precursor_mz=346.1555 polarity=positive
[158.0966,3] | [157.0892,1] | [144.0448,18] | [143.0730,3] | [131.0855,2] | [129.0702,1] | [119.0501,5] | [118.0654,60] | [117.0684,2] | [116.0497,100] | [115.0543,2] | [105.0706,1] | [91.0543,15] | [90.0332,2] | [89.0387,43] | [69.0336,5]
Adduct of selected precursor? [M+H]+. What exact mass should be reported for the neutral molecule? 345.1477. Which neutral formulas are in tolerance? C21H19N3O2 (+1.4 ppm), C13H20F5N3O2 (+1.9 ppm), C13H29ClFN3S2 (+2.0 ppm), C19H24NO3P (-3.4 ppm), C15H30Cl2FNS (+6.4 ppm); 59 CHNOPSFCl formulas within 10 ppm. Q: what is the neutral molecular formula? C21H19N3O2. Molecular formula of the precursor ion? C21H20N3O2+. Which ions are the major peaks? 158.0966 C11H12N+, 144.0448 C9H6NO+, 119.0501 C8H7O+, 118.0654 C8H8N+, 116.0497 C8H6N+, 91.0543 C7H7+, 89.0387 C7H5+. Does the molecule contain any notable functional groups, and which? amide, nitrile, benzene ring. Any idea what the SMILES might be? Cc1ccc(-c2nc(CCNC(=O)c3cc(C#N)ccc3C)co2)cc1. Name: 5-cyano-2-methyl-N-{2-[2-(4-methylphenyl)-1,3-oxazol-4-yl]ethyl}benzamide. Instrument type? Bruker timsTOF Pro 2. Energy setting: 60 eV. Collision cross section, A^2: 189.6.
